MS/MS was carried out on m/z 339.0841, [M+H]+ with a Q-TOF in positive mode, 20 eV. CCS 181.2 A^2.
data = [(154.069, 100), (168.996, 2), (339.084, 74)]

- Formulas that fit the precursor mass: C11H19Cl2F3N2O2 (-2.2 ppm), C15H18N2O3S2 (+2.8 ppm), C14H13F2N4O2P (+7.1 ppm), C15H11ClN8 (-8.0 ppm), C17H14ClF3N2 (-8.7 ppm); 108 CHNOPSFCl formulas within 10 ppm
- Chemical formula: C15H18N2O3S2
- Elemental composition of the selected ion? C15H19N2O3S2+
- Note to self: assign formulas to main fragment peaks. 154.069 C8H12NS+
- Number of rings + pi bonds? 8
- Write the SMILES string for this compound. O=C(NCCc1nc(CC)c(C)s1)c1ccc(C(=O)OC)s1
